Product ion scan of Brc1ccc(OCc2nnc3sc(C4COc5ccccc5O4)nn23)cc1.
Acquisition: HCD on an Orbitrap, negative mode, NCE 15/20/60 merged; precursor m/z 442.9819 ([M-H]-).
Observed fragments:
strong (>30%): 170.9442 78.9182
medium (5-30%): 57.9751 253.9271
weak (<5%): 109.0288 442.9816 332.9459
